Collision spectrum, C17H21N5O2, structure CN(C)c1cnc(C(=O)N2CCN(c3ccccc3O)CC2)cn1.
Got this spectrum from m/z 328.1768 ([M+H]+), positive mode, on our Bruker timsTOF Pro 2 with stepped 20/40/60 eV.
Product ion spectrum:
80.0373|26 C4H4N2+; 95.0612|78 C5H7N2+; 122.0721|19 C6H8N3+; 150.0671|100 C7H8N3O+; 193.1091|6 C9H13N4O+; 328.1770|23 C17H22N5O2+
